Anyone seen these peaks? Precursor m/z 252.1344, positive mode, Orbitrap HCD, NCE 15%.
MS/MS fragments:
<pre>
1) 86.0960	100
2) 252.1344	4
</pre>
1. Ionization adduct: [M+H]+
2. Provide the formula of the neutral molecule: C12H17N3O3
3. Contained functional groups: amide; primary amine; nitro; benzene ring
4. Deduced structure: CC(C)CC(N)C(=O)Nc1ccc([N+](=O)[O-])cc1
